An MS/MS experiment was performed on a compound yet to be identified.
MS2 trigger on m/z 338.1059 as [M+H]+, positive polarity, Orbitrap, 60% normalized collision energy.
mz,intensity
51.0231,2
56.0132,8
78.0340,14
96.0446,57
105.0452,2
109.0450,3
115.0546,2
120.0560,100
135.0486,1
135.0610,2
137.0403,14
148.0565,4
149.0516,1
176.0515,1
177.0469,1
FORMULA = C17H12FN5O2
NAME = 2-(5-{[5-(3-fluoro-4-methylphenyl)-1,3,4-oxadiazol-2-yl]methyl}-1,2,4-oxadiazol-3-yl)pyridine
SMILES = Cc1ccc(-c2nnc(Cc3nc(-c4ccccn4)no3)o2)cc1F
